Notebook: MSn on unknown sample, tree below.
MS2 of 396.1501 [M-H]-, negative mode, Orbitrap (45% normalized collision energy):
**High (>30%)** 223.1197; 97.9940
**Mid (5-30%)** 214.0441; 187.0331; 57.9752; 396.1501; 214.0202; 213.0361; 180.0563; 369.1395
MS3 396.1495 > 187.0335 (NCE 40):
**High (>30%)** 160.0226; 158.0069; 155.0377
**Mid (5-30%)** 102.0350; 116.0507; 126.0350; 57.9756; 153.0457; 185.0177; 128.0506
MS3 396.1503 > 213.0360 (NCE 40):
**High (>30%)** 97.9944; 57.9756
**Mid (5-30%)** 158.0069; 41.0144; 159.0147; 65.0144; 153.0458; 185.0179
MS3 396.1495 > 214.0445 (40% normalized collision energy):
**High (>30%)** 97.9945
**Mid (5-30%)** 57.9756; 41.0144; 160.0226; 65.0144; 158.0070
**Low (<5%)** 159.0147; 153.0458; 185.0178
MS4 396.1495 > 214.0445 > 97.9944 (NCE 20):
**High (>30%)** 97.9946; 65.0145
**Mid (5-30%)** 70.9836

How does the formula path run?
C20H22N5O2S- -(C10H15N3O2)-> C10H7N2S-
C20H22N5O2S- -(C9H14N2O2)-> C11H8N3S- -(C8H6N)-> C3H2N2S-
Formula: C20H23N5O2S
Smiles: c1cc(C#N)ccc1Cc1cnc(NC(=O)C2CCN(C(=O)N(C)C)CC2)s1
